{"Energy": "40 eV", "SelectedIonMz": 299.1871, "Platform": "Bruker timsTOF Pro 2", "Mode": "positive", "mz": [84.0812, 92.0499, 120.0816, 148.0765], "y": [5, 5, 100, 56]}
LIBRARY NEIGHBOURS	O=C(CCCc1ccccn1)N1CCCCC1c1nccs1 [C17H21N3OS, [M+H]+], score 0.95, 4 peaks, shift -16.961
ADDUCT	[M+H]+
FORMULA	C17H22N4O
GROUPS	amide, pyridine, piperidine, pyrazole
NAME	1-[3-(1H-pyrazol-1-yl)piperidin-1-yl]-4-(pyridin-2-yl)butan-1-one
SMILES	O=C(CCCc1ccccn1)N1CCCC(n2cccn2)C1
